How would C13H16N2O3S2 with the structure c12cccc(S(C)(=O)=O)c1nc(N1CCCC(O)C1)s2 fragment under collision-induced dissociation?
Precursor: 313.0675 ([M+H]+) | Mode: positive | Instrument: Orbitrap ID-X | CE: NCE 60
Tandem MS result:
141.0696 64
187.0322 143
188.0400 398
216.0713 266
231.0584 71
241.0097 377
267.0252 999
295.0566 179
